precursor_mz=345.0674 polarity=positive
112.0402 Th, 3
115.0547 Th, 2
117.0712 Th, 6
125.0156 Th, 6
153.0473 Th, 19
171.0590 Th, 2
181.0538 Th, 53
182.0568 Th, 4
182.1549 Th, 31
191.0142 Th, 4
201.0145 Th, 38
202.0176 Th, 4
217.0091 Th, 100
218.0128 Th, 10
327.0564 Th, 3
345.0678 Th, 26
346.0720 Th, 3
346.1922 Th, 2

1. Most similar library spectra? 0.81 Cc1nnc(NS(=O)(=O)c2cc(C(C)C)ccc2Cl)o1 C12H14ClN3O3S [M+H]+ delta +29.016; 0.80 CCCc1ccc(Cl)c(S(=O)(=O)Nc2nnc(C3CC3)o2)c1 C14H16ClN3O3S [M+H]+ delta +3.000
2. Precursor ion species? [M+H]+
3. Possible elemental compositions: C14H17ClN2O4S (+1.1 ppm), C11H17FO9S (+7.0 ppm), C14H18Cl2N4S (-8.1 ppm); 118 CHNOPSFCl formulas within 10 ppm
4. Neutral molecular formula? C14H17ClN2O4S
5. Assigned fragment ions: 327.0564 C14H16ClN2O3S+; 217.0091 C9H10ClO2S+; 201.0145 C9H10ClOS+; 153.0473 C9H10Cl+; 125.0156 C7H6Cl+; 117.0712 C9H9+; 112.0402 C5H6NO2+
6. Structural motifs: imide, sulfonamide, benzene ring, aryl chloride
7. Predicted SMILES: c1(C(C)C)ccc(Cl)c(S(=O)(=O)NC2CC(=O)N(C)C2=O)c1
8. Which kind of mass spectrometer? Bruker timsTOF Pro 2
9. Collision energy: 20 eV
10. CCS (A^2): 187.1
